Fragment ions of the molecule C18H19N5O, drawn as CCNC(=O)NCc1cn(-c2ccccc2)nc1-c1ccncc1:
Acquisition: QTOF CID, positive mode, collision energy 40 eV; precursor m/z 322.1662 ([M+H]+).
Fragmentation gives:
# > 30 %
222.104 [C14H12N3+], 234.103 [C15H12N3+]
# 5–30 %
117.058, 131.061, 233.096, 277.109 [C16H13N4O+]
# ≤ 5 %
93.058, 104.050, 142.053 [C9H6N2+], 157.064, 193.089, 204.081, 205.088, 207.092, 217.077 [C15H9N2+], 218.084 [C15H10N2+]
